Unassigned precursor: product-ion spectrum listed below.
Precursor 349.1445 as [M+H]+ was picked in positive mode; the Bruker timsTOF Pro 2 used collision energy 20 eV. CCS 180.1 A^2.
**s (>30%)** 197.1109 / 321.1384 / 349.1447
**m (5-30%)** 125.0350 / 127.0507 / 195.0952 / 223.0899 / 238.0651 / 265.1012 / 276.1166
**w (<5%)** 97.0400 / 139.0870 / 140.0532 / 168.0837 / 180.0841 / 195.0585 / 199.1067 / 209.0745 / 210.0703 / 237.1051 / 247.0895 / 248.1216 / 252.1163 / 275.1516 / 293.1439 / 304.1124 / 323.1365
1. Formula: C15H20N6O2S
2. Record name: 2-{4-[3-(4-ethyl-1,3-thiazol-2-yl)piperidine-1-carbonyl]-1H-1,2,3-triazol-1-yl}acetamide
3. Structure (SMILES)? n1nn(CC(N)=O)cc1C(=O)N1CCCC(c2nc(CC)cs2)C1
